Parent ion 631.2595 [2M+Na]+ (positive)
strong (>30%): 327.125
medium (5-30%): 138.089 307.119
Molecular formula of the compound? C12H18F2N4O3. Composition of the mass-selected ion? C24H36F4N8NaO6+. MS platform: Bruker timsTOF Pro 2. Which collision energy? 60 eV. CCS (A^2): 253.8.
